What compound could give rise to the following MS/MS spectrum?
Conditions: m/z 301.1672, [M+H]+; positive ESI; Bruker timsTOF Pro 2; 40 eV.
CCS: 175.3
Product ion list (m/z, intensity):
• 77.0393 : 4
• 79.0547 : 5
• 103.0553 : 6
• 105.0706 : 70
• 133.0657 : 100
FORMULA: C16H20N4O2
SMILES: Cc1cccc(C(=O)N2CCC(c3nc(=O)[nH][nH]3)CC2)c1C
NAME: 5-[1-(2,3-dimethylbenzoyl)piperidin-4-yl]-2,3-dihydro-1H-1,2,4-triazol-3-one
